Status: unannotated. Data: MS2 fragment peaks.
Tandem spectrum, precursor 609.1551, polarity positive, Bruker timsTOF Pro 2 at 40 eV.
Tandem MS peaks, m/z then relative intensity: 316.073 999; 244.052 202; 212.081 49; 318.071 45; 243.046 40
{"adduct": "[2M+Na]+", "neutral_mass": "293.0834", "formula": "C13H15N3O3S", "rdbe": "8", "groups": "carboxylic acid, methoxy, thioether, benzene ring", "smiles": "COc1ccc(-c2nnc(SC(C)C(=O)O)n2C)cc1", "name": "2-{[5-(4-methoxyphenyl)-4-methyl-4H-1,2,4-triazol-3-yl]sulfanyl}propanoic acid"}
